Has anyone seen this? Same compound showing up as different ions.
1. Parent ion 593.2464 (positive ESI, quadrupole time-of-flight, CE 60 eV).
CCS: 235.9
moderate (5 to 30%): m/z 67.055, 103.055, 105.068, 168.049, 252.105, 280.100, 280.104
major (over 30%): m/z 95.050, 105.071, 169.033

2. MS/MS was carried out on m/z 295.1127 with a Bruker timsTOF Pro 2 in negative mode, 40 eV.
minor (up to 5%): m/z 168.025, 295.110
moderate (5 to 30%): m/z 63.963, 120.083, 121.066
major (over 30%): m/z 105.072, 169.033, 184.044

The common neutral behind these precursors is 296.1196 from 593.2464 as [2M+H]+, 296.1200 from 295.1127 as [M-H]-.
1. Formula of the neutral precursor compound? C14H20N2O3S
2. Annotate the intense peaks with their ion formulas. from the [2M+H]+ precursor, 280.100 C14H18NO3S+, 252.105 C13H18NO2S+, 169.033 C8H9O2S+, 105.071 C8H9+, 95.050 C6H7O+
3. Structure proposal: CCc1ccc(S(=O)(=O)NC2CCCC2C(N)=O)cc1
4. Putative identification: 2-(4-ethylbenzenesulfonamido)cyclopentane-1-carboxamide
